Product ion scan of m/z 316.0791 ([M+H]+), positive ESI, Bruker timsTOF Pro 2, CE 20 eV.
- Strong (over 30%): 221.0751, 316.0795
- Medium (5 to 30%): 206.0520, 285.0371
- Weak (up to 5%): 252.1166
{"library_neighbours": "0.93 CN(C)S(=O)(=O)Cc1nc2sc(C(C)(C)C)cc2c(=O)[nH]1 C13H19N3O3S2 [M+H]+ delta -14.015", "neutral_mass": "315.0711", "formula": "C12H17N3O3S2", "smiles": "C(c1nc2sc(C(C)(C)C)cc2c(=O)[nH]1)S(=O)(=O)NC"}
